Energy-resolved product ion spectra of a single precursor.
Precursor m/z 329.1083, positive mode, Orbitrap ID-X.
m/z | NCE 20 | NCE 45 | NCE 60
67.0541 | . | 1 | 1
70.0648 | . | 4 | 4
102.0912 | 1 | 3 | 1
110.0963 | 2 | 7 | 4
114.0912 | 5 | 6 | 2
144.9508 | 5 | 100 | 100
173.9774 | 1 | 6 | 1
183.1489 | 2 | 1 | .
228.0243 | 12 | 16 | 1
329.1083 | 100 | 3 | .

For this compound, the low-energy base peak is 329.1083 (C15H22ClN2O2S+) and the high-energy base peak is 144.9508 (C5H2ClOS+).
ADDUCT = [M+H]+
FRAGMENTS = 228.0243 C10H11ClNOS+, 144.9508 C5H2ClOS+
FORMULA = C15H21ClN2O2S
SMILES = COC1CCN(C2CCN(C(=O)c3ccc(Cl)s3)CC2)C1
